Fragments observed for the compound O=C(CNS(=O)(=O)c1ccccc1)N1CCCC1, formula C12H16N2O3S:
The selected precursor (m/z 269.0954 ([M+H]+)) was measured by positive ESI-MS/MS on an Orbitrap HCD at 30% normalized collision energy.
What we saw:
#m/e	rel. int.	Annotation
269.0955	8	C12H17N2O3S+
251.0848	8	C12H15N2O2S+
223.0900	6	C11H15N2OS+
170.0271	12	C7H8NO2S+
154.0320	9	C7H8NOS+
141.0005	25	C6H5O2S+
127.0865	4	C6H11N2O+
125.0055	4	C6H5OS+
105.0446	3
98.0600	100	C5H8NO+
95.0491	14	C6H7O+
77.0386	4	C6H5+
72.0807	45	C4H10N+
70.0650	4	C4H8N+
55.0542	9	C4H7+
